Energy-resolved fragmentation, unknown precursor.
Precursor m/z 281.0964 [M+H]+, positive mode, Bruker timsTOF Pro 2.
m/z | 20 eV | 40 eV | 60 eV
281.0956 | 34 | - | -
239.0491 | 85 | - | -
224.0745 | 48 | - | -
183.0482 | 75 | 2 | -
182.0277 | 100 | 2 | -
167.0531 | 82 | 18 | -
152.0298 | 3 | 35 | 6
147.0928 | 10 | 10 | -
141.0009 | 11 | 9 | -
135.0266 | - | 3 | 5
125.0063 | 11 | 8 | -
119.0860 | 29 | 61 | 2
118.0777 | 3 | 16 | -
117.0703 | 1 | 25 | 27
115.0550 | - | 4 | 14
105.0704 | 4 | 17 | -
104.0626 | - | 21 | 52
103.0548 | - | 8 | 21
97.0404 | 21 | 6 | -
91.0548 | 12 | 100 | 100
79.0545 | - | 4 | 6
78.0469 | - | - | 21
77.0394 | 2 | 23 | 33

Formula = C13H16N2O3S
Smiles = Cc1nonc1CS(=O)(=O)c1ccc(C(C)C)cc1
Name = 3-methyl-4-{[4-(propan-2-yl)benzenesulfonyl]methyl}-1,2,5-oxadiazole
